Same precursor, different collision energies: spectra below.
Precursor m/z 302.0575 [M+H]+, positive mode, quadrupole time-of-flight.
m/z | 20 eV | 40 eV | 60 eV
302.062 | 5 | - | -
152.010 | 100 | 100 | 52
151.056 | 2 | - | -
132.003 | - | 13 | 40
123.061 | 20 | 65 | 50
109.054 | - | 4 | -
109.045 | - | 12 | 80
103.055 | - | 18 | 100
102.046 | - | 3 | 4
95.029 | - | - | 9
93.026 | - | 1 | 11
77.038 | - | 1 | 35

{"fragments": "132.003 C3H3FN3S+; 103.055 C8H7+; 77.038 C6H5+", "formula": "C12H10F3N3OS", "smiles": "c1(NC(=O)CCc2ccccc2F)nnc(C(F)F)s1"}
